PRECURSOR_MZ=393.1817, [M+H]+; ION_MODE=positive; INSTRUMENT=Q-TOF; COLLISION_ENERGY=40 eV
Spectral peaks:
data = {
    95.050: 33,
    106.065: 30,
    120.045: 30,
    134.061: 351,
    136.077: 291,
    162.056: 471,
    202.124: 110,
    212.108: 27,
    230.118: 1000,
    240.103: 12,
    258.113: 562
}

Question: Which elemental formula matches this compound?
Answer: C23H24N2O4
Question: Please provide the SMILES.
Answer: O=C(C1CCC(C(=O)N2CCOc3ccccc32)C1)N1CCOc2ccccc21
Question: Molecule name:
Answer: 4-[(1R,3S)-3-(3,4-dihydro-2H-1,4-benzoxazine-4-carbonyl)cyclopentanecarbonyl]-3,4-dihydro-2H-1,4-benzoxazine
